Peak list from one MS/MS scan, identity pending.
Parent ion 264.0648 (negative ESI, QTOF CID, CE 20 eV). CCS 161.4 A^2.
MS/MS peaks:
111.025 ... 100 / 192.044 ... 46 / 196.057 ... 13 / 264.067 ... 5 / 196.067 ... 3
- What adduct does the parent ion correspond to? [M-H]-
- Formula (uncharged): C11H11F4NO2
- Structure, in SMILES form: c1cc(OC(C)C(=O)NCC(F)(F)F)ccc1F
